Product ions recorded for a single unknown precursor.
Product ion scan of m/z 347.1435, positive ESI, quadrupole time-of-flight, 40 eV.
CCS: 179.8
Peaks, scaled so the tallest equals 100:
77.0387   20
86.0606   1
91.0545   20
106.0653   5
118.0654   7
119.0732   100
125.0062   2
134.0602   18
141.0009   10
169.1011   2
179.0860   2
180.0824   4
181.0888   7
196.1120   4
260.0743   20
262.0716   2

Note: [M+H]+ assumed; M = 347.1435 - 1.0073 = 346.1362 Da.
Taking C18H22N2O3S from the 77 candidates at 10 ppm (+3.2 ppm error, RDBE 9).
Assigned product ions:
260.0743 C14H14NO2S+, loss of morpholine (C4H9NO)
141.0009 C6H5O2S+, loss of C12H18N2O
119.0732 C8H9N+, loss of C10H14NO3S
118.0654 C8H8N+, loss of C10H15NO3S
106.0653 C7H8N+, loss of C11H15NO3S
91.0545 C7H7+, loss of C11H16N2O3S; benzyl/tropylium
77.0387 C6H5+, loss of C12H18N2O3S; phenyl
Which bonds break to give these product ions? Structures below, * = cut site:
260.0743 *Cc1ccc(C)c(NS(=O)(=O)c2ccccc2)c1
141.0009 *S(=O)(=O)c1ccccc1
119.0732 *Cc1ccc(C)c(N*)c1
118.0654 *Cc1ccc(C)c(N*)c1
Taken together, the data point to Cc1ccc(CN2CCOCC2)cc1NS(=O)(=O)c1ccccc1 (C18H22N2O3S).
